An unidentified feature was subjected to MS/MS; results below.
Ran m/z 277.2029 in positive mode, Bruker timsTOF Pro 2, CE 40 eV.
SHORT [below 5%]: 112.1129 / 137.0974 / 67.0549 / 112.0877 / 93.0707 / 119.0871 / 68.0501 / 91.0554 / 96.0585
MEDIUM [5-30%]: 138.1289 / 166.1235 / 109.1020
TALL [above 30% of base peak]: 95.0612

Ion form [M+H]+; neutral M computed as 277.2029 - 1.0073 = 276.1956.
8 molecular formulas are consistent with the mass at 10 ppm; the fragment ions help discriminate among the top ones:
C12H25FN4O2 -1.9 ppm, 29%
C15H24N4O +2.2 ppm, 100%
C13H29N2O2P -3.8 ppm, 28%
C8H21FN10 +7.8 ppm, 83%
C12H28N4OS -10.0 ppm, 28%
m/z 138.1289 is explained by C15H24N4O as C9H16N+; no subformula of C8H21FN10 matches it.
Of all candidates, C15H24N4O explains the product ions best (+2.2 ppm, RDBE 6).
Going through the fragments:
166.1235 C10H16NO+, loss of C5H9N3
138.1289 C9H16N+, loss of C6H9N3O
137.0974 C9H13O+, loss of C6H12N4
112.1129 C7H14N+, loss of C8H11N3O
112.0877 C5H10N3+, loss of C10H15NO
109.1020 C8H13+, loss of C7H12N4O
95.0612 C5H7N2+, loss of C10H18N2O
67.0549 C5H7+, loss of C10H18N4O
Substructure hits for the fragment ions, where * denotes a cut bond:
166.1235 *C(=O)C1CNCC12CCCCC2
138.1289 *C1CNCC12CCCCC2
112.1129 *NCC1(*)CCCCC1
112.0877 *NCc1cn(C)cn1
Confirmed: Cn1cnc(CNC(=O)C2CNCC23CCCCC3)c1 (C15H24N4O).
